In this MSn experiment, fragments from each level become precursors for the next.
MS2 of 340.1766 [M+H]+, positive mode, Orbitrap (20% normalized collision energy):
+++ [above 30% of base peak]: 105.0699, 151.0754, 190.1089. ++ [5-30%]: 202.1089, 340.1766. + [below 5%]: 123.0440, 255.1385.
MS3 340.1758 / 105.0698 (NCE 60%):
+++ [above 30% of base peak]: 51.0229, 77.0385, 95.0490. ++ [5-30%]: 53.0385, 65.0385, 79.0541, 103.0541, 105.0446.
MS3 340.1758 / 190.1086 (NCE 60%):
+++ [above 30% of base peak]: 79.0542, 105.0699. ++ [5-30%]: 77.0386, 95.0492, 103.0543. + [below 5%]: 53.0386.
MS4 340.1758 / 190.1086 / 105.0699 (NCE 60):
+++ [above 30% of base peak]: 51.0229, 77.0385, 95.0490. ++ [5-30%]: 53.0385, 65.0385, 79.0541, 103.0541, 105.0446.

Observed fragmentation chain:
C18H22N5O2+, minus C10H13N5O2 gives C8H9+
C18H22N5O2+, minus C9H10O2 gives C9H12N5+, minus CH3N5 gives C8H9+
1. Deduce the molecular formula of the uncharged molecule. C18H21N5O2
2. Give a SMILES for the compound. CCOc1cccc(CNc2nn[nH]n2)c1OCc1ccc(C)cc1
